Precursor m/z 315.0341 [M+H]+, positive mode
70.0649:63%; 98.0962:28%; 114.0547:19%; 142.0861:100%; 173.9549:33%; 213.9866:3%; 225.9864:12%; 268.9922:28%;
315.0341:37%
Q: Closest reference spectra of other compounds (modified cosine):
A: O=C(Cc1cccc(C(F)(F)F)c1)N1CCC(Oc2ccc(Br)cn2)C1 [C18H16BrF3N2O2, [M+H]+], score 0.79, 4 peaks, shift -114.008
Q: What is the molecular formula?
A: C12H15BrN2O3
Q: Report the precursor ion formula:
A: C12H16BrN2O3+
Q: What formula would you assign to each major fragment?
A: 268.9922 C10H10BrN2O2+; 173.9549 C5H5BrNO+; 142.0861 C7H12NO2+; 98.0962 C6H12N+; 70.0649 C4H8N+
Q: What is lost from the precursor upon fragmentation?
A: C2H6O (ethanol) to 268.9922
Q: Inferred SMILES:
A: C(C)OC(=O)N1CCC(Oc2ccc(Br)cn2)C1
Q: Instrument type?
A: Orbitrap ID-X
Q: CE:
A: NCE 20
